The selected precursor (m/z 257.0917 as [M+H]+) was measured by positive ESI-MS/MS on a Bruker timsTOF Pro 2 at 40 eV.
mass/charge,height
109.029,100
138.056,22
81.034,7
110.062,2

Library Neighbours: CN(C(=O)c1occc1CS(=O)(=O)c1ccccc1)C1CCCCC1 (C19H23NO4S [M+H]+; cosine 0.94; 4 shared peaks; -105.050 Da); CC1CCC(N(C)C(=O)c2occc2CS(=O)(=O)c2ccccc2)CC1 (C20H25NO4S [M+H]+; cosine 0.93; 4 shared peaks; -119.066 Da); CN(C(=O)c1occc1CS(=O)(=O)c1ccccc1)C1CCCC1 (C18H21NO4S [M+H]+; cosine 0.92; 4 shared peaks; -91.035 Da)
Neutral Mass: 256.0848
Candidate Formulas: C11H16ClF3O (+1.0 ppm), C14H12N2O3 (-1.4 ppm), C10H16F3O2P (+1.6 ppm), C14H15ClF2 (+5.4 ppm); 25 CHNOPSFCl formulas within 10 ppm
Formula: C14H12N2O3
Fragments: 138.056 C7H8NO2+, 109.029 C6H5O2+, 81.034 C5H5O+
Smiles: C(#N)c1cccc(OCc2ccoc2C(=O)NC)c1
